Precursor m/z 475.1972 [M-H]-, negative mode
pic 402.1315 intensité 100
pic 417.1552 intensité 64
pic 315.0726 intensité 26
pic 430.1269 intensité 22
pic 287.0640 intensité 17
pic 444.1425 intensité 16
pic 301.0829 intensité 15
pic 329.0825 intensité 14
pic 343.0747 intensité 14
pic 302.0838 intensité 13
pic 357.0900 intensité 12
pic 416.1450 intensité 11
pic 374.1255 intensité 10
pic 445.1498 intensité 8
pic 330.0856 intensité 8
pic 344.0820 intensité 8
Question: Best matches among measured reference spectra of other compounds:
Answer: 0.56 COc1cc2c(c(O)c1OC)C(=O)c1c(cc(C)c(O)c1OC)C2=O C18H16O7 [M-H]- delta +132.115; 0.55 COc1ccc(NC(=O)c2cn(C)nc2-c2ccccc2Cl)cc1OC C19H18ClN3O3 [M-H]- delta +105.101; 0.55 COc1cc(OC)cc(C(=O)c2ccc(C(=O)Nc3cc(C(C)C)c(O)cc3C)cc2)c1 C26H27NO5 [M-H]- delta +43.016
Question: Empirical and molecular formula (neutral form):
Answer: C26H28N4O5
Question: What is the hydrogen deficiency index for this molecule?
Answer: 15
Question: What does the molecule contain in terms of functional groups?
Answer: amide, methoxy, benzene ring, pyridine, pyrazole
Question: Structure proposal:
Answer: COCCCNC(=O)c1cc(-c2ccc(OC)c(OC)c2)nc2n[nH]c(-c3ccc(OC)cc3)c12
Question: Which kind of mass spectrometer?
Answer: Orbitrap ID-X
Question: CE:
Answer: 60% (normalized)
